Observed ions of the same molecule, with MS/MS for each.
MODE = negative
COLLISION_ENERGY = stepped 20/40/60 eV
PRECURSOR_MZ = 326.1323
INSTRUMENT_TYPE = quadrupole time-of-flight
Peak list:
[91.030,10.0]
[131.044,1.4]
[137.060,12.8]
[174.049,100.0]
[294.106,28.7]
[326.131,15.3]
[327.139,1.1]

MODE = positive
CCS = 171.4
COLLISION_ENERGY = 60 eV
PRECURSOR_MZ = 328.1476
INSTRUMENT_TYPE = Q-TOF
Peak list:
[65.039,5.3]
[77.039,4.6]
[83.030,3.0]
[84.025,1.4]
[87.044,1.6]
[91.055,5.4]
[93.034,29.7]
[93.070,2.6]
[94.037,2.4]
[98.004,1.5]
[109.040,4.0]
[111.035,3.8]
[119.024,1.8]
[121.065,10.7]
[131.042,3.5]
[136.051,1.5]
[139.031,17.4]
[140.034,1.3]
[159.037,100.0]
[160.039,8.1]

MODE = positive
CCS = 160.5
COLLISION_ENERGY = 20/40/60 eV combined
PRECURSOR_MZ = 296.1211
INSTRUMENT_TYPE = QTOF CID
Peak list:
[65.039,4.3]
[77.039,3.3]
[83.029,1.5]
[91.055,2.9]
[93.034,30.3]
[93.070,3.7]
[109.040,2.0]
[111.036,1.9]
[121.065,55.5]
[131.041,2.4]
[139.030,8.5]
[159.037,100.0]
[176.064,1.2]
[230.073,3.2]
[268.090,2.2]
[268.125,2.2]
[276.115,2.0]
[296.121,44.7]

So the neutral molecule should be 327.1396 from 326.1323 as [M-H]-; 327.1403 from 328.1476 as [M+H]+; 327.1400 from 296.1211 as [M+H-CH3OH]+.
Question: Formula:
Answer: C15H19F2N3O3
Question: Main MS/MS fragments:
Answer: from the [M+H-CH3OH]+ precursor, 159.037 C6H5F2N2O+, 139.030 C6H4FN2O+, 121.065 C8H9O+, 93.034 C6H5O+, 65.039 C5H5+
Question: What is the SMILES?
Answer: COC(=O)C1C2CCC(C2)C1NC(=O)c1cnn(C)c1C(F)F
